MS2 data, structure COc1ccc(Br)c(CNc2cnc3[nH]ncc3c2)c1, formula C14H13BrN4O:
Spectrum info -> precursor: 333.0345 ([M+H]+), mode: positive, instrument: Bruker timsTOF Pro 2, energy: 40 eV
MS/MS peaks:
134.0599  1.000 [C8H8NO+]
253.1086  0.698 [C14H13N4O+]
198.9758  0.374 [C8H8BrO+]
107.0485  0.311 [C7H7O+]
120.0571  0.166 [C6H6N3+]
239.0938  0.137 [C13H11N4O+]
186.9579  0.101
237.0863  0.086
91.0551  0.069 [C7H7+]
168.9658  0.068 [C7H6Br+]
238.0848  0.062 [C13H10N4O+]
238.0958  0.062 [C14H12N3O+]
225.1015  0.058
251.0953  0.055
333.0336  0.051 [C14H14BrN4O+]
184.9626  0.049
211.1001  0.046
221.0810  0.045 [C13H9N4+]
